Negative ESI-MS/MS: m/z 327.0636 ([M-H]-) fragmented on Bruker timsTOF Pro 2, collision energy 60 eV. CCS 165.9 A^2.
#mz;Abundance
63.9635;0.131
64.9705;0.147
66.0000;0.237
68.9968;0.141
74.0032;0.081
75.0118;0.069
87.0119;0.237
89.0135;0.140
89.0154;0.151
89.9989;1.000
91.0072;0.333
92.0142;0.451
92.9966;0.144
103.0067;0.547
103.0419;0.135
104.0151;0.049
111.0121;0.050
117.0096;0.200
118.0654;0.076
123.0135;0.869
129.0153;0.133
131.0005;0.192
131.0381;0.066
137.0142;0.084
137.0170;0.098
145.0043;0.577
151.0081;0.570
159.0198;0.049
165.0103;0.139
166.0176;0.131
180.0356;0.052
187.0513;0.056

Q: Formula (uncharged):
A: C11H15F3N2O4S
Q: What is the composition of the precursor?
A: C11H14F3N2O4S-
Q: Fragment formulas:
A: 131.0381 C8H5NO-; 129.0153 C6H3F2O-; 118.0654 C8H8N-; 92.9966 C3F3-; 68.9968 CF3-; 64.9705 HO2S-; 63.9635 O2S-
Q: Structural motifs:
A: amide; sulfonamide; furan; trifluoromethyl
Q: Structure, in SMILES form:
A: CCCN(CC(F)(F)F)C(=O)c1ccc(S(=O)(=O)NC)o1
